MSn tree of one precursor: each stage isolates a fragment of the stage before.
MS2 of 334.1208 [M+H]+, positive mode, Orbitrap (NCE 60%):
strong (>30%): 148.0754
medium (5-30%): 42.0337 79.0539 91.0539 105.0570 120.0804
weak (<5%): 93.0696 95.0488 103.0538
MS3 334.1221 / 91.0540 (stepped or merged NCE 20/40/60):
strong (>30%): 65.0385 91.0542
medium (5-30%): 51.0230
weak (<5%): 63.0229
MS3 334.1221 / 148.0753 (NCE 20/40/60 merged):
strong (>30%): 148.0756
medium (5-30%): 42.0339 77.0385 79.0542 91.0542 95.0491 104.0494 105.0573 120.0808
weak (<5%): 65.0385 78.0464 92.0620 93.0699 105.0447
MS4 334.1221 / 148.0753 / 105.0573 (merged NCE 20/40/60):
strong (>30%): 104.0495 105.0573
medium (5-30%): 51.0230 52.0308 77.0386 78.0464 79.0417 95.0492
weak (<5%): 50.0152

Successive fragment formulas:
C16H20N3O3S+, minus C9H13N3O3S gives C7H7+
C16H20N3O3S+, minus C7H10N2O2S gives C9H10NO+, minus C2H3O gives C7H7N+
Molecular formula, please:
C16H19N3O3S
Which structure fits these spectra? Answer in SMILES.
CCOC(=O)c1sc(NC(=O)c2ccc(N(C)C)cc2)nc1C
